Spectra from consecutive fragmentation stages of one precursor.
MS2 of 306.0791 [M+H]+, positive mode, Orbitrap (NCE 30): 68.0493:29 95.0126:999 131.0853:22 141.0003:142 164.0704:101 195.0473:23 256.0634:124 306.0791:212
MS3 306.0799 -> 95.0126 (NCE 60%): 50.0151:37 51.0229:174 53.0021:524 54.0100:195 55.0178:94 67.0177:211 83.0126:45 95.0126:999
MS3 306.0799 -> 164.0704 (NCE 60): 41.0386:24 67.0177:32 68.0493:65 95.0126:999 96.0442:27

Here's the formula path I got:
C15H16NO4S+ -(C10H13NO2S)-> C5H3O2+
C15H16NO4S+ -(C6H6O2S)-> C9H10NO2+
Neutral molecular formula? C15H15NO4S
Can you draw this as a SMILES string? O=C(c1ccco1)N1CCC(S(=O)(=O)c2ccccc2)C1
